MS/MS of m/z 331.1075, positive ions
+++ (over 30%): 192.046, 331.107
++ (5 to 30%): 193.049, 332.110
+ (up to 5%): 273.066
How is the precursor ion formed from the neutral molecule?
[M+H]+
MolecularFormula:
C15H14F4N2O2
Determine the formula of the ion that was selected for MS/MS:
C15H15F4N2O2+
Can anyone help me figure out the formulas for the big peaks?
192.046 C10H7FNO2+
What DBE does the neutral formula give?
8
Which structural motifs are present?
amide; lactam; benzene ring; trifluoromethyl; aryl fluoride
Deduced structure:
C=CCN(CC(F)(F)F)C(=O)c1cc2c(cc1F)NC(=O)CC2
MS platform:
Bruker timsTOF Pro 2
Energy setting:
20 eV
